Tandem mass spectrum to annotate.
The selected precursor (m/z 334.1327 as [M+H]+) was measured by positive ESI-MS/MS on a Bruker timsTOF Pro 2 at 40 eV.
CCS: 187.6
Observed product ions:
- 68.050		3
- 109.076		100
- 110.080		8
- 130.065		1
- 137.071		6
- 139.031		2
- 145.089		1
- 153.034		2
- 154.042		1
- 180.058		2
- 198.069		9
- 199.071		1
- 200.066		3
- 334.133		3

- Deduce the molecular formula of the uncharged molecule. C17H20ClN3O2
- Proposed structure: Cc1n[nH]c(C)c1CC(=O)N1CCOC(c2ccc(Cl)cc2)C1
